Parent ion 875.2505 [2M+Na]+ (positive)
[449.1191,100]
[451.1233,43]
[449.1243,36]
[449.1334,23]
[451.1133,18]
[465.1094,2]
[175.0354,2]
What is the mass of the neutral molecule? 426.1322
Based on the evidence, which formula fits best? C21H22ClF3N2O2
Structure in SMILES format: CC(NC(=O)C(NC(=O)c1ccccc1Cl)C(C)C)c1cccc(C(F)(F)F)c1
Instrument: Bruker timsTOF Pro 2
Collision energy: 60 eV
CCS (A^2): 278.2
